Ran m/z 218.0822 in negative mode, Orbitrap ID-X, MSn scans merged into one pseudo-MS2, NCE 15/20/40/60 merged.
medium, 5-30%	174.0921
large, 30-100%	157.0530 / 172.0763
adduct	[M-H]-
candidate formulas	C12H13NO3 (-0.3 ppm), C10H15F2NS (+0.7 ppm), C7H14ClN5O (+3.6 ppm), C6H14N5O2P (+4.4 ppm)
formula	C12H13NO3
fragments	174.0921 C11H12NO-; 172.0763 C11H10NO-; 157.0530 C10H7NO-
smiles	CN1C(=O)CC(C)(C(=O)O)c2ccccc21
